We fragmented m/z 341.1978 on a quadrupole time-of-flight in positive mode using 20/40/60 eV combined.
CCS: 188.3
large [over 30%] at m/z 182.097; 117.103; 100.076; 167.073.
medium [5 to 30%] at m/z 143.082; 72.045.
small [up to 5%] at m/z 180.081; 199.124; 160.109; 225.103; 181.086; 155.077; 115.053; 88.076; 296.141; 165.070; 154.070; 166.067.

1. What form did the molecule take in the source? [M+H]+
2. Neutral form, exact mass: 340.1899
3. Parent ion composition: C19H25N4O2+
4. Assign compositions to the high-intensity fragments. 182.097 C13H12N+, 167.073 C12H9N+, 143.082 C6H11N2O2+, 117.103 C5H13N2O+, 100.076 C5H10NO+
5. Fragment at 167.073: C12H9N+
6. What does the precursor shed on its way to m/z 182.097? C6H13N3O2
7. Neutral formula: C19H24N4O2
8. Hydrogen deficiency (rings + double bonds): 10
9. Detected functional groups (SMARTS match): amide; urea; benzene ring; pyridine
10. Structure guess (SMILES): CC(NC(=O)NCCC(=O)N(C)C)c1ccc(-c2cccnc2)cc1
